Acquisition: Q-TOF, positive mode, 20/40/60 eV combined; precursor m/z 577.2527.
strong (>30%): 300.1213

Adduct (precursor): [2M+Na]+. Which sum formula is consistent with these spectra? C15H19NO4.
